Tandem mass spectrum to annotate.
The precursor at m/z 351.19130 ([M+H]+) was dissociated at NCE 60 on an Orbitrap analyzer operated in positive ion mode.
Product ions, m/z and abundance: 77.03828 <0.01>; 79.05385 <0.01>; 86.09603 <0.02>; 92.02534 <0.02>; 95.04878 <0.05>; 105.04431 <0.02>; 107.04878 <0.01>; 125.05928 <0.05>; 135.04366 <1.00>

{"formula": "C18H26N2O5", "groups": "ester, amide, methoxy, benzene ring", "smiles": "COC(=O)C(CC(C)C)NC(=O)CCNC(=O)c1ccc(OC)cc1"}
